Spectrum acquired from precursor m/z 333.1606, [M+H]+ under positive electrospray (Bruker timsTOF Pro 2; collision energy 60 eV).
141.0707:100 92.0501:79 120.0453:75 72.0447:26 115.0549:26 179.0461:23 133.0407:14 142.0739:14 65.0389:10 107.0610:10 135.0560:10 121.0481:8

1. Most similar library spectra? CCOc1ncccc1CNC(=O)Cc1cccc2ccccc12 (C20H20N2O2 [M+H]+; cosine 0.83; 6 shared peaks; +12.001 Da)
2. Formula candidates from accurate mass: C14H20N8S (+0.5 ppm), C19H25O3P (-2.4 ppm), C21H20N2O2 (+2.5 ppm); 53 CHNOPSFCl formulas within 10 ppm
3. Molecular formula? C21H20N2O2
4. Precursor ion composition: C21H21N2O2+
5. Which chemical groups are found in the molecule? amide, benzene ring
6. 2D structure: CN(C)C(=O)c1ccc(NC(=O)Cc2cccc3ccccc23)cc1
7. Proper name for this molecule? N,N-dimethyl-4-[2-(naphthalen-1-yl)acetamido]benzamide
